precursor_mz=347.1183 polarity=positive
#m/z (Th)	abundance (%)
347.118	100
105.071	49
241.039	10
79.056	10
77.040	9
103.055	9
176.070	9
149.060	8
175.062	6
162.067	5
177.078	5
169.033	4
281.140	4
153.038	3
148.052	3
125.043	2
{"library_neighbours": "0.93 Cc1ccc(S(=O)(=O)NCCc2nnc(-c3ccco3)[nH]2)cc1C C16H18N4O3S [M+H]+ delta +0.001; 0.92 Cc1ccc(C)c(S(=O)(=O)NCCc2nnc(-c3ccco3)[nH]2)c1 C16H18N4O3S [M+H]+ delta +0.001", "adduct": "[M+H]+", "formula": "C16H18N4O3S", "groups": "sulfonamide; benzene ring; furan", "smiles": "Cc1ccc(S(=O)(=O)NCCc2nnc(-c3ccco3)[nH]2)c(C)c1", "instrument": "Bruker timsTOF Pro 2", "collision_energy": "stepped 20/40/60 eV", "ccs": "179.5"}
